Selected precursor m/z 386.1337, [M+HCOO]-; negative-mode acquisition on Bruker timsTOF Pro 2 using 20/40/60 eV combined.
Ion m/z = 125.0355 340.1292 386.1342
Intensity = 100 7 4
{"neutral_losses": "CH2O2 (formic acid from the adduct) to 340.1292", "formula": "C16H18F3N3O2", "smiles": "NC(=O)NC1(C(=O)N(Cc2ccc(C(F)(F)F)cc2)C2CC2)CC1"}
